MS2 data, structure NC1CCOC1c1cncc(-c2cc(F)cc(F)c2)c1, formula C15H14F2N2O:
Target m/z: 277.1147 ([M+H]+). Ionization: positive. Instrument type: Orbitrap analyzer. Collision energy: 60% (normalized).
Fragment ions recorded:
Strong (over 30%): m/z 177.051	183.061	192.062 [C11H8F2N+]	203.054 [C12H7F2N+]	204.062 [C12H8F2N+]	205.070 [C12H9F2N+]	206.078 [C12H10F2N+]	222.072 [C12H10F2NO+]	230.078 [C14H10F2N+]	242.078 [C15H10F2N+]
Medium (5 to 30%): m/z 56.049 [C3H6N+]	128.049 [C9H6N+]	151.035	184.056 [C12H7FN+]	218.077 [C13H10F2N+]	220.057 [C12H8F2NO+]	229.070 [C14H9F2N+]	232.093 [C14H12F2N+]	243.072 [C14H9F2N2+]	244.081 [C14H10F2N2+]
